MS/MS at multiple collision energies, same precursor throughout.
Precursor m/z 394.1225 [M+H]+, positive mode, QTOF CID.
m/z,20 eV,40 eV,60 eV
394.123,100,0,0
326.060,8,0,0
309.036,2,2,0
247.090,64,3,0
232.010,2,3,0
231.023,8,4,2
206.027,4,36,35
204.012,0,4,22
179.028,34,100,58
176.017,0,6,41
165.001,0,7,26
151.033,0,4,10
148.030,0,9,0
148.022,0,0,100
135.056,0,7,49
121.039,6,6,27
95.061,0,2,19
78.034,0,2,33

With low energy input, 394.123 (C21H20N3O3S+) is the prominent product ion; with high energy input, 148.022 (C8H6NS+) is.
Annotate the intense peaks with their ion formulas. 206.027 C10H8NO2S+, 204.012 C10H6NO2S+, 176.017 C9H6NOS+, 148.022 C8H6NS+, 135.056 C7H7N2O+, 121.039 C6H5N2O+, 95.061 C5H7N2+, 78.034 C5H4N+
Proposed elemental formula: C21H19N3O3S
State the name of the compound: 2-(1,3-dioxaindan-5-yl)-N-cyclopentyl-N-(pyridin-2-yl)-1,3-thiazole-5-carboxamide
Enter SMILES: O=C(c1cnc(-c2ccc3c(c2)OCO3)s1)N(c1ccccn1)C1CCCC1
